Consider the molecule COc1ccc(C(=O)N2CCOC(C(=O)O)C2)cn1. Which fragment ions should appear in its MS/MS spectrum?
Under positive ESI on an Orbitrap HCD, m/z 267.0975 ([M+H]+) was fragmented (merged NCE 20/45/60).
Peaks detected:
58.0649/4 (C3H8N+); 68.0491/3 (C4H6N+); 78.0335/8 (C5H4N+); 80.0491/5 (C5H6N+); 86.0596/5 (C4H8NO+); 95.0124/11 (C5H3O2+); 106.0284/3 (C6H4NO+); 108.0440/11 (C6H6NO+); 109.0519/4 (C6H7NO+); 110.0597/3 (C6H8NO+); 122.0233/7 (C6H4NO2+); 124.0389/2 (C6H6NO2+); 126.0546/3 (C6H8NO2+); 130.0495/4 (C5H8NO3+); 135.0549/3 (C7H7N2O+); 136.0389/96 (C7H6NO2+); 138.0546/18 (C7H8NO2+); 165.0657/3 (C8H9N2O2+); 239.1026/7 (C11H15N2O4+); 267.0976/100 (C12H15N2O5+)
